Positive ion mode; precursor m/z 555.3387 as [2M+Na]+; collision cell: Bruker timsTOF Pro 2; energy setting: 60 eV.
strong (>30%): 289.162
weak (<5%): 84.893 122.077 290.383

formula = C13H22N4O2
precursor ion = C26H44N8NaO4+
